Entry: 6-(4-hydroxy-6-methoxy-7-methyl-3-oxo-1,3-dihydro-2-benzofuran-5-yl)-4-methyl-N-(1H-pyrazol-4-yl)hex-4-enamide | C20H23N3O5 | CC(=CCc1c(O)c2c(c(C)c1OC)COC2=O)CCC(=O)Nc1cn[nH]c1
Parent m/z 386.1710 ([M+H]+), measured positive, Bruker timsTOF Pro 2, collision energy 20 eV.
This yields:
303.1235:100 207.0659:98 275.1288:42 368.1619:32 386.1726:28 285.1129:13
